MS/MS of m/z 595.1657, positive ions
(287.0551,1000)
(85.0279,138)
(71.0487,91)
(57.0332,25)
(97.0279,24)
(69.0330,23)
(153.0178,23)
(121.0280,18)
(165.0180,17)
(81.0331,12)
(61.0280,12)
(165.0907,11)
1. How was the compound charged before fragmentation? [M+H]+
2. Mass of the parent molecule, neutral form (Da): 594.1585
3. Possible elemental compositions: C27H30O15 (-0.1 ppm), C19H34N2O17S (+1.0 ppm), C29H25ClF2N6O4 (-1.6 ppm); 449 CHNOPSFCl formulas within 5 ppm
4. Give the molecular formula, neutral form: C27H30O15
5. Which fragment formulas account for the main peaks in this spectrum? 287.0551 C15H11O6+; 85.0279 C4H5O2+; 71.0487 C4H7O+
6. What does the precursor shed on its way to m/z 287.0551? C12H20O9
7. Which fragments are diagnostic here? 153.0178 = flavonoid A-ring RDA ion (1,3A+)
8. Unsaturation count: 13
9. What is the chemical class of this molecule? Flavonoid glycosides
10. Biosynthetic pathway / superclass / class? Shikimates and Phenylpropanoids > Flavonoids > Flavonols
11. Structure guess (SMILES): CC1OC(OC2C(Oc3c(-c4ccc(O)cc4)oc4cc(O)cc(O)c4c3=O)OC(CO)C(O)C2O)C(O)C(O)C1O
12. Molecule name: Kaempferol-3-glucorhamnoside
13. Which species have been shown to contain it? Ginkgo biloba, Clitoria ternatea, Allium ursinum, Mallotus metcalfianus and others
14. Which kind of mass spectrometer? Orbitrap ID-X
15. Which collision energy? NCE 60
